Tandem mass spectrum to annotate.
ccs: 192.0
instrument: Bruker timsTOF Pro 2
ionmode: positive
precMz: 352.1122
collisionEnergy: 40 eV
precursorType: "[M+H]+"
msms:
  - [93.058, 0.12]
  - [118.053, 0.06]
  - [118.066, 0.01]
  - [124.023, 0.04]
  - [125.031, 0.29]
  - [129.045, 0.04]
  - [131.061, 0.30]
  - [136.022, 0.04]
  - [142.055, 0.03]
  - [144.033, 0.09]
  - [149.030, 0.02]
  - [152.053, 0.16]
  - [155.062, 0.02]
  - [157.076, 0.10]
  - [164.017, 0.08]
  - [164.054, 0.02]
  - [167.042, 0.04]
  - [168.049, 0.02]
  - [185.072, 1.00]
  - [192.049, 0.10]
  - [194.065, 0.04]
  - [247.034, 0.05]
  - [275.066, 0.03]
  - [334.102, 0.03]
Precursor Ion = C19H18N3O2S+
Formula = C19H17N3O2S
Rdbe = 13
Smiles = CC(=O)Nc1ccc(SC2CCN(c3ccc(C#N)cc3)C2=O)cc1
Name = N-(4-{[1-(4-cyanophenyl)-2-oxopyrrolidin-3-yl]sulfanyl}phenyl)acetamide
